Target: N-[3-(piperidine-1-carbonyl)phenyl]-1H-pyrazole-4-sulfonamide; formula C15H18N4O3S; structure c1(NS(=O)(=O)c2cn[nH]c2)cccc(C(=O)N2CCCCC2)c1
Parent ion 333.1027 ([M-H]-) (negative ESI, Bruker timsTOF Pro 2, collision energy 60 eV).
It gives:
201.107 ... 3%; 129.984 ... 92% (C3H2N2O2S-); 82.017 ... 77%; 67.031 ... 100% (C3H3N2-); 66.023 ... 49% (C3H2N2-); 65.014 ... 3% (C3HN2-)
CCS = 171.9
